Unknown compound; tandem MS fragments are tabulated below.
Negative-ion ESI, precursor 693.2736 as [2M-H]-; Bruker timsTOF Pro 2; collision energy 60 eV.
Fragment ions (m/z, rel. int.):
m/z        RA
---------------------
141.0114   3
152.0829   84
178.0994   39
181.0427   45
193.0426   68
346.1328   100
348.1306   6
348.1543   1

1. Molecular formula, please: C18H22ClN3O2
2. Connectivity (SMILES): CCc1nn(C)cc1C(=O)N1CCC(c2cc(C)c(Cl)cc2O)C1
3. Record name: 5-chloro-2-[1-(3-ethyl-1-methyl-1H-pyrazole-4-carbonyl)pyrrolidin-3-yl]-4-methylphenol
